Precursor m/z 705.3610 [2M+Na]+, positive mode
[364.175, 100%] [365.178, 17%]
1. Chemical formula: C18H23N5O2
2. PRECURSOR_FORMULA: C36H46N10NaO4+
3. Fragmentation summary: 364.175 C18H23N5NaO2+
4. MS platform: Bruker timsTOF Pro 2
5. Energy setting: 20 eV
6. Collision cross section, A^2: 246.5
